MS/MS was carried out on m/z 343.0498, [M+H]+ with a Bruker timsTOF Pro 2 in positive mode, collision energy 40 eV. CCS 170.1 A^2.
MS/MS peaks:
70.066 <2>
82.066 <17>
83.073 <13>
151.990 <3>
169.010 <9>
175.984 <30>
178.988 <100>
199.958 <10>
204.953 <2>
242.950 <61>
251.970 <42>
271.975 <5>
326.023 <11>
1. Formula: C12H14ClF3N2O2S
2. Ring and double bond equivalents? 5
3. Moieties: primary amine; sulfonamide; benzene ring; pyrrolidine; trifluoromethyl; aryl chloride
4. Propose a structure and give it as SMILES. C1CC(CN)CN1S(=O)(=O)c1ccc(Cl)cc1C(F)(F)F
